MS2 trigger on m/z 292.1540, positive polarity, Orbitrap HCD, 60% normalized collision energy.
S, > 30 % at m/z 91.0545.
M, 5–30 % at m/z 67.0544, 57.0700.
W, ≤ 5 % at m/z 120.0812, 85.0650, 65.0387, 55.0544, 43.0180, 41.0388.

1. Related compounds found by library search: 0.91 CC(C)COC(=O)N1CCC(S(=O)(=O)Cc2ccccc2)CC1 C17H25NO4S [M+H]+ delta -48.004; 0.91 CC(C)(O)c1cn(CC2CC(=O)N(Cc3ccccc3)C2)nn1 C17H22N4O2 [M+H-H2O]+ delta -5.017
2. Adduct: [M+H]+
3. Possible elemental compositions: C14H23F2NOS (-0.4 ppm), C16H21NO4 (-1.1 ppm), C11H21F4NO3 (+3.3 ppm), C17H22FNS (+3.5 ppm); 9 CHNOPSFCl formulas within 5 ppm
4. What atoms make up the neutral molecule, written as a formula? C16H21NO4
5. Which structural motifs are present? carboxylic acid; amide; benzene ring
6. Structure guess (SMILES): O=C(O)CCN(Cc1ccccc1)C(=O)C1CCOCC1
